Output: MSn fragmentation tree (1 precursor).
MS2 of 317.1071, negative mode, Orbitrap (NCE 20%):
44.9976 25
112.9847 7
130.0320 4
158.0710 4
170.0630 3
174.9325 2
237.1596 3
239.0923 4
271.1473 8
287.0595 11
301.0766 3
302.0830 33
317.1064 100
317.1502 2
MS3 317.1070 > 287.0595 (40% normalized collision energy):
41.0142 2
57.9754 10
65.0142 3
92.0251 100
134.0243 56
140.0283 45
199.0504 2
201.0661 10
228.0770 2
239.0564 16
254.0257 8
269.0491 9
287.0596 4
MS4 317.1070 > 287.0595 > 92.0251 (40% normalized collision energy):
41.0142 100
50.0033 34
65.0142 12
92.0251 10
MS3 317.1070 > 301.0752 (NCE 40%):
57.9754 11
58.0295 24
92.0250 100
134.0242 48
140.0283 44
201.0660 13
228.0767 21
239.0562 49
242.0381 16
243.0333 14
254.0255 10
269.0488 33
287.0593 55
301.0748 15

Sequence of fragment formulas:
C15H17N4O2S- -(C2H6)-> C13H11N4O2S-
C15H17N4O2S- -(CH4)-> C14H13N4O2S-
1. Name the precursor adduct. [M-H]-
2. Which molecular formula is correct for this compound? C15H18N4O2S
3. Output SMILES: COc1ccc(NC(C)=O)cc1Nc1nc(SC)ncc1C
